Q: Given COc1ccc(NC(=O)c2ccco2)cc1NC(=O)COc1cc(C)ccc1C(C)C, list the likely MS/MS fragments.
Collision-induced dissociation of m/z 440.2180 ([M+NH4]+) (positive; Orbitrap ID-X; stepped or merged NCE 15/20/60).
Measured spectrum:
{95.0125, 62} C5H3O2+
{105.0696, 86} C8H9+
{121.0646, 66} C8H9O+
{135.0803, 260} C9H11O+
{163.1118, 101} C11H15O+
{177.0660, 615} C9H9N2O2+
{217.0976, 66} C12H13N2O2+
{230.0693, 71}
{233.0922, 116} C12H13N2O3+
{245.0923, 346} C13H13N2O3+
{381.1447, 170} C21H21N2O5+
{423.1917, 1000} C24H27N2O5+
